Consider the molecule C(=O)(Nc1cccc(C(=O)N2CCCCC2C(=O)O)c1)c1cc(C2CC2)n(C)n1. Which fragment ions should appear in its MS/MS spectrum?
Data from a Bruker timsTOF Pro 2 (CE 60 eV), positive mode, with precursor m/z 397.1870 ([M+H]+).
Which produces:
mass: [92.0503, 120.0450, 131.0609, 145.0766, 149.0715, 155.0609, 169.0781, 173.0715]
RelativeIntensity: [3, 3, 3, 7, 100, 8, 2, 8]
assignment: ["C6H6N+", "C7H6NO+", "C8H7N2+", "C9H9N2+", "C8H9N2O+", "C10H7N2+", "C11H9N2+", "C10H9N2O+"]
